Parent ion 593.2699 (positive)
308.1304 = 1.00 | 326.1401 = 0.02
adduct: [2M+Na]+
formula: C14H23NO3S
instrument: Bruker timsTOF Pro 2
collision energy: stepped 20/40/60 eV
ccs: 252.5
